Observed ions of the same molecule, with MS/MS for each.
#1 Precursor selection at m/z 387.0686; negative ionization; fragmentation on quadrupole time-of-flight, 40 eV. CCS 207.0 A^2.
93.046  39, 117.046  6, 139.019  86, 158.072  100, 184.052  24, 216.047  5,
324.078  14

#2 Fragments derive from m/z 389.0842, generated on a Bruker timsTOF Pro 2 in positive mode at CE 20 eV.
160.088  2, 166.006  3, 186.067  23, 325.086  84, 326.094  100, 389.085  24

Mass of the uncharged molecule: 388.0759 from 387.0686 as [M-H]-; 388.0769 from 389.0842 as [M+H]+.
{"formula": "C18H17ClN4O2S", "fragments": "from the [M-H]- precursor, 324.078 C17H14N3O2S-, 184.052 C10H6N3O-, 158.072 C9H8N3-, 93.046 C5H5N2-", "smiles": "Cc1c(C(=O)Nc2ccc(Cl)c(CS(C)=O)c2)cnn1-c1ccccn1", "name": "N-[4-chloro-3-(methanesulfinylmethyl)phenyl]-5-methyl-1-(pyridin-2-yl)-1H-pyrazole-4-carboxamide"}
